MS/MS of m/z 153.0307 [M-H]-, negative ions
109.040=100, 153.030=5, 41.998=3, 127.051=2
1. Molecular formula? C6H6N2O3
2. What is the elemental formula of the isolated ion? C6H5N2O3-
3. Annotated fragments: 109.040 C5H5N2O-; 41.998 CNO-
4. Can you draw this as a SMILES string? O=C(O)Cn1cnccc1=O
5. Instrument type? Orbitrap ID-X
6. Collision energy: 15% (normalized)
